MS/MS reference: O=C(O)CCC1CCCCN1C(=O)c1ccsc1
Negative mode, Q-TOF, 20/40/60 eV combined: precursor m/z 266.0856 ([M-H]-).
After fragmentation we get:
strong (>30%): 266.0861 [C13H16NO3S-] 222.0960 [C12H16NOS-] 82.9963 [C4H3S-]
medium (5-30%): 193.0565 [C10H11NOS-]
weak (<5%): 138.0914 [C8H12NO-]
CCS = 163.5
